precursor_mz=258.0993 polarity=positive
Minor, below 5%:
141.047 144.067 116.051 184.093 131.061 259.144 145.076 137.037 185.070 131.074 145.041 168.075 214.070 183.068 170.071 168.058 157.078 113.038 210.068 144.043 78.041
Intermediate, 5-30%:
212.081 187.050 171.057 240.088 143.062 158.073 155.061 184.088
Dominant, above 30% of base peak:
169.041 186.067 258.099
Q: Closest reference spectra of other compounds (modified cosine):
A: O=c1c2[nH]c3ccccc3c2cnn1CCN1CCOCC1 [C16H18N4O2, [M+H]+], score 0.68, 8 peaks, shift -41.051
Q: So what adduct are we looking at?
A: [M+H]+
Q: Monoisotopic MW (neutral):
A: 257.0913
Q: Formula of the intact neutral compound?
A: C12H11N5O2
Q: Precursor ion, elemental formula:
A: C12H12N5O2+
Q: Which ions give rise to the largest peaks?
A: 240.088 C12H10N5O+
Q: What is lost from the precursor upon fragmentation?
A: H2O (water) to 240.088
Q: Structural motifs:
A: alcohol; benzene ring; pyrazole
Q: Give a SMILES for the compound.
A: O=c1c2cnn(-c3ccccc3)c2nnn1CCO
Q: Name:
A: 3-(2-hydroxyethyl)-7-phenyl-3H,4H,7H-pyrazolo[3,4-d][1,2,3]triazin-4-one
Q: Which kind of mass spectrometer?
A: Bruker timsTOF Pro 2
Q: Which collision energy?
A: 20 eV
Q: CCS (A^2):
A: 154.3
